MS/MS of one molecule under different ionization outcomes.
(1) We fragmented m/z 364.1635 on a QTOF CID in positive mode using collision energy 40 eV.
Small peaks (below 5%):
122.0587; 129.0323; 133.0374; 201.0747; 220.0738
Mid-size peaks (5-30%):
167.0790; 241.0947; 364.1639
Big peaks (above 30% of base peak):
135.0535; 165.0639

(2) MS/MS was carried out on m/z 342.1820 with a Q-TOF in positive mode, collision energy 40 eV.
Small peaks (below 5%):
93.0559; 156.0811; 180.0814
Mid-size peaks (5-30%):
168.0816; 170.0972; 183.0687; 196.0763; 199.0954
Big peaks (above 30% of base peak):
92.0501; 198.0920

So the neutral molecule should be 341.1743 from 364.1635 as [M+Na]+, 341.1747 from 342.1820 as [M+H]+.
Molecular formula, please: C19H23N3O3. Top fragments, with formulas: from the [M+Na]+ precursor, 241.0947 C12H14N2NaO2+, 167.0790 C6H12N2NaO2+, 165.0639 C6H10N2NaO2+, 135.0535 C5H8N2NaO+. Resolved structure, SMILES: COC1CC(C(N)=O)N(Cc2ccccc2OCc2ccccn2)C1.
